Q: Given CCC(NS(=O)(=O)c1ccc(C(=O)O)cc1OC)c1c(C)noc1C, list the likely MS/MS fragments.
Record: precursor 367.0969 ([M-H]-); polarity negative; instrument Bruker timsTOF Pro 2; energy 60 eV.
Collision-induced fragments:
```
77.9646: 304
78.9725: 271
79.9804: 59
92.0498: 45
96.0451: 97
107.0368: 999
108.0204: 21
153.1027: 53
153.9966: 117
186.0231: 168
```
Ion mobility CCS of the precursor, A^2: 198.4
